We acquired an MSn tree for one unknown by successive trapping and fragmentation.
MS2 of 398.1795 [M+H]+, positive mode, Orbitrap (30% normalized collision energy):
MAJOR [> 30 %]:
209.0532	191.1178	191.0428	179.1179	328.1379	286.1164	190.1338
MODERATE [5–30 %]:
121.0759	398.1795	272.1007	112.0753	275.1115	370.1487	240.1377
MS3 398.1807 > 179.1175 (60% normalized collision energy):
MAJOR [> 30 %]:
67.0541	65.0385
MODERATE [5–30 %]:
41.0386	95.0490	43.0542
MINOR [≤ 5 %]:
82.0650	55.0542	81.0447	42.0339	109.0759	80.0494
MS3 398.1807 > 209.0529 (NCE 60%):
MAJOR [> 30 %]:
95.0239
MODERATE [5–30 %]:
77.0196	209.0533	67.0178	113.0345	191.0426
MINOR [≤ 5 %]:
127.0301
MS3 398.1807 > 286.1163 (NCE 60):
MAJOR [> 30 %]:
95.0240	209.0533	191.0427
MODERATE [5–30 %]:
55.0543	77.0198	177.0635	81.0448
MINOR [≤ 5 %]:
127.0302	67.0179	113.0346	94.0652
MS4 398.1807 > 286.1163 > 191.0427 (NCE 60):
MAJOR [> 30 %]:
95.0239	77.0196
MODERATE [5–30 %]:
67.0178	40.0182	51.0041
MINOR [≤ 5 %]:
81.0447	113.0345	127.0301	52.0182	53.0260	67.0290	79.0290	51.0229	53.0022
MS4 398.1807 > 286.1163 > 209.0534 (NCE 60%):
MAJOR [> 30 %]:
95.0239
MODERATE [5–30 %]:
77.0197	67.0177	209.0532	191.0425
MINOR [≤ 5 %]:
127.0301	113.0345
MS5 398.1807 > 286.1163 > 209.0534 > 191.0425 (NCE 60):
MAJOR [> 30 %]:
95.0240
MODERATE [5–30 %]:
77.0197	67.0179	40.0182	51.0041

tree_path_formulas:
C18H23F3N5O2+ -(C8H8F3N3O)-> C10H15N2O+
C18H23F3N5O2+ -(C5H8N2O)-> C13H15F3N3O+ -(C6H9N)-> C7H6F3N2O+
formula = C18H22F3N5O2
smiles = CC(C)c1nnc(C23CCC2CCN3C(=O)c2ccn(CCC(F)(F)F)n2)o1
